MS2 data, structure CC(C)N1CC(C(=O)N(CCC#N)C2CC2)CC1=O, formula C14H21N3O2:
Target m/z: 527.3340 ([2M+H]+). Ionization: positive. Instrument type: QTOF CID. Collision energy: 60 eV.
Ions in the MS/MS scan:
faint [0-5%]:
70.0644	194.0931
moderate [5-30%]:
84.0456	112.0389	154.0884	165.1032	222.1228	264.1702
intense [30-100%]:
72.0806	111.0935	193.0984
Collision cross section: 227.7
